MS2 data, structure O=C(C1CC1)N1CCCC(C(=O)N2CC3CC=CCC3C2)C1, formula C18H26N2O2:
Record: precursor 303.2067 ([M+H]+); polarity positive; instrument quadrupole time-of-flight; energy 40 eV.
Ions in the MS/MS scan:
69.0337	14	C4H5O+
84.0808	100	C5H10N+
112.0761	86	C6H10NO+
124.1126	72	C8H14N+
136.1128	15	C9H14N+
152.1076	44	C9H14NO+
180.1026	17	C10H14NO2+
206.1546	29	C13H20NO+
235.1812	91	C14H23N2O+
CCS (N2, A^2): 173.9
